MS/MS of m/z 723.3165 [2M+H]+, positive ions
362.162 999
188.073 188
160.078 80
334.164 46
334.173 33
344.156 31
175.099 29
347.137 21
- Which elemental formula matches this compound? C20H19N5O2
- Assigned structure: [nH]1nc(C)nc1-c1ccc(NC(=O)c2ccc3c(c2)C(C)(C)C(=O)N3)cc1
- MS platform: Bruker timsTOF Pro 2
- Energy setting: 60 eV
- Collision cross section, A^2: 285.4
